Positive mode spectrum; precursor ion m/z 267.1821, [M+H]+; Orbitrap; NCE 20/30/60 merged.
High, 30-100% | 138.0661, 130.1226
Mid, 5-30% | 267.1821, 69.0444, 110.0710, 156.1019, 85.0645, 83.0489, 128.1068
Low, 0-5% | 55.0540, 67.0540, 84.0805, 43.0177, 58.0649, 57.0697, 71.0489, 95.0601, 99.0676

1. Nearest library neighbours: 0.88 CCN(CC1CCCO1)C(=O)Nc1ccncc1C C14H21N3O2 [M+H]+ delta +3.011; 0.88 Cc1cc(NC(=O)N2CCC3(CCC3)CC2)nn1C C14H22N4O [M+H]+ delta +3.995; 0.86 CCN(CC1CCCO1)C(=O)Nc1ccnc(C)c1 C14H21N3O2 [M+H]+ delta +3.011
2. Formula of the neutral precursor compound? C13H22N4O2
3. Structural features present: urea; pyrazole
4. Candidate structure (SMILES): Cn1nc(C)cc1NC(=O)N(CC)CC1CCCO1
